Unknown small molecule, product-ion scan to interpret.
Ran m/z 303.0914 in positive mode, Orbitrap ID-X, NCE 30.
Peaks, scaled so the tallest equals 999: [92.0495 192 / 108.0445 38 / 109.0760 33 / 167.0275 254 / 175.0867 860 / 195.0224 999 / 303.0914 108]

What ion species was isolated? [M+H]+. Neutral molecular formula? C14H14N4O2S. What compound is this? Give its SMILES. O=C(CC1CSc2nccc(=O)n21)NCc1cccnc1.
